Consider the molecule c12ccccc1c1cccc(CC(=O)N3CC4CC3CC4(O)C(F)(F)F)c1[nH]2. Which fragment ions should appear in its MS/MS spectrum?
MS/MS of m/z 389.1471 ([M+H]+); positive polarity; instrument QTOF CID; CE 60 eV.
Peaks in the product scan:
strong (>30%): 180.081
medium (5-30%): 127.036 182.079
weak (<5%): 147.042 152.062 179.073
